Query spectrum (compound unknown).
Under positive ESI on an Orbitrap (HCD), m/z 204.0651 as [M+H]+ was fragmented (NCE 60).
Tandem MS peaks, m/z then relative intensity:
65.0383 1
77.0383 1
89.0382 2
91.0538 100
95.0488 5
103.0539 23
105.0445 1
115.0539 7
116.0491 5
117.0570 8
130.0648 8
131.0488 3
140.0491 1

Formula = C11H9NO3
Groups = carboxylic acid; benzene ring
Smiles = O=C(O)c1ncc(Cc2ccccc2)o1
